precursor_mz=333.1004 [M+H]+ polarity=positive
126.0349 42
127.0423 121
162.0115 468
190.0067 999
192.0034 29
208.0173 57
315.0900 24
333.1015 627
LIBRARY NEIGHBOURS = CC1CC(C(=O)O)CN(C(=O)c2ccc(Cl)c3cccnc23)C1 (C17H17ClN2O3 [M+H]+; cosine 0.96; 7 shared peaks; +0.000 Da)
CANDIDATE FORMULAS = C17H17ClN2O3 (+1.1 ppm), C13H10F2N8O (-4.3 ppm), C15H13F5N2O (-5.1 ppm), C14H17FO8 (+7.2 ppm); 81 CHNOPSFCl formulas within 10 ppm
FORMULA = C17H17ClN2O3
FRAGMENTS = 190.0067 C10H5ClNO+, 162.0115 C9H5ClN+, 127.0423 C9H5N+, 126.0349 C9H4N+
SMILES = CC1CC(C(=O)O)CN(C(=O)c2cc(Cl)cc3cccnc23)C1
INSTRUMENT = Bruker timsTOF Pro 2
COLLISION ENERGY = stepped 20/40/60 eV
CCS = 172.4
